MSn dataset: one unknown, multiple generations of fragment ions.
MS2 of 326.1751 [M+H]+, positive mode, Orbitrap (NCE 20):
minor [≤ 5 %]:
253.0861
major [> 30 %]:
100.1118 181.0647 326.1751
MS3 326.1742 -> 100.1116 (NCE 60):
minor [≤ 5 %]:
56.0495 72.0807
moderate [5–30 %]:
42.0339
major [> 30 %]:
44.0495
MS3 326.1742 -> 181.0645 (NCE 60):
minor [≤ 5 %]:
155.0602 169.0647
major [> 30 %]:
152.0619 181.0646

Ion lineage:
C20H24NO3+ -(C14H10O3)-> C6H14N+
C20H24NO3+ -(C7H15NO2)-> C13H9O+
Formula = C20H23NO3
Smiles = CCN(CC)CCOC(=O)C1c2ccccc2Oc2ccccc21
